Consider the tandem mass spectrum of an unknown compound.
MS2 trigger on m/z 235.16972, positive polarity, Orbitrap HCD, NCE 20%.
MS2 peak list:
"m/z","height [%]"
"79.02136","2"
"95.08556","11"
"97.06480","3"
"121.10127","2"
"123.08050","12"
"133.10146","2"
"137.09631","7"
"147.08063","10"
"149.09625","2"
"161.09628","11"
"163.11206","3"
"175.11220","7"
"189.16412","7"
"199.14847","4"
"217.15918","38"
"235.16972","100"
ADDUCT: [M+H]+
FORMULA: C15H22O2
CLASS: Sesquiterpenoids
NP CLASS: Terpenoids / Sesquiterpenoids / Eremophilane sesquiterpenoids
NAME: Isopetasol
SMILES: CC(C)=C1CC2(C)C(=CC1=O)CCC(O)C2C
MAIN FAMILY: Asteraceae
